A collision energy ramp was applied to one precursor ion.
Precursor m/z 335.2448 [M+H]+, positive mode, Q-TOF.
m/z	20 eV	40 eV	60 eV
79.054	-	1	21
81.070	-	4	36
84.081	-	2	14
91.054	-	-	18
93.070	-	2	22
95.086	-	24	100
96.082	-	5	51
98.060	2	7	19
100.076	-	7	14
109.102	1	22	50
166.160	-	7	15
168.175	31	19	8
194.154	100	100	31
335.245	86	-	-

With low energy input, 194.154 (C12H20NO+) is the prominent product ion; with high energy input, 95.086 (C7H11+) is.
formula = C18H30N4O2
smiles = Cc1noc(CCCNC(=O)N2CCCC3(CCCCCC3)C2)n1
